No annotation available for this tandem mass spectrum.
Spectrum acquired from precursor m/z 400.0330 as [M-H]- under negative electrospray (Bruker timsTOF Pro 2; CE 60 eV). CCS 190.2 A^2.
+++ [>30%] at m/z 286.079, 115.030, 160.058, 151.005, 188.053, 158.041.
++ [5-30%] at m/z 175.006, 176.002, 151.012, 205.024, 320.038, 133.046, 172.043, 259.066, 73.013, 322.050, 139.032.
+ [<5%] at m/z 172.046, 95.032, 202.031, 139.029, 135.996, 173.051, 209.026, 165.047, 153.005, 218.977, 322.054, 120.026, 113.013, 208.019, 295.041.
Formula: C19H13ClFN3O2S
Groups: amide, nitrile, benzene ring, thiazole, aryl fluoride, aryl chloride
Smiles: Cc1sc(=O)n(CC(=O)Nc2ccc(C#N)c(Cl)c2)c1-c1ccc(F)cc1
Name: N-(3-chloro-4-cyanophenyl)-2-[4-(4-fluorophenyl)-5-methyl-2-oxo-2,3-dihydro-1,3-thiazol-3-yl]acetamide
